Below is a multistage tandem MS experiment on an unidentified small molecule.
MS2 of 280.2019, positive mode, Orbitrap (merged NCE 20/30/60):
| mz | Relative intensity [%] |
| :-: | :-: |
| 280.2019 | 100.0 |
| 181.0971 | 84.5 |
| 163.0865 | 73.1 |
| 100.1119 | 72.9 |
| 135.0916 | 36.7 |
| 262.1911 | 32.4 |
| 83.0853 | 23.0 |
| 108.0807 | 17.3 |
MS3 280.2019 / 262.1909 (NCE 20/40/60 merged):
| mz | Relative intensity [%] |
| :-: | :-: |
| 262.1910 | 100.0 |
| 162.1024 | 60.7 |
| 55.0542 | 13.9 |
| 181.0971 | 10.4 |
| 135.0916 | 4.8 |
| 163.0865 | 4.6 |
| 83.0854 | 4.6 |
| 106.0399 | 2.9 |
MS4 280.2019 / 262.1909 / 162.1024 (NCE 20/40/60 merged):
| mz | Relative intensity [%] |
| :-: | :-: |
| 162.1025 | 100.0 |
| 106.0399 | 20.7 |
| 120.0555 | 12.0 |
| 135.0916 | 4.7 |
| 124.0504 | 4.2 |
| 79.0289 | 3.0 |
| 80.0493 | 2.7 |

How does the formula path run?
C15H26N3O2+, minus H2O gives C15H24N3O+, minus C6H12O gives C9H12N3+
1. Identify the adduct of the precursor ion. [M+H]+
2. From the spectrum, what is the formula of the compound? C15H25N3O2
3. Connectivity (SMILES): C1CCCc2[nH]nc(C(=O)NC(CO)C(C)CC)c2C1
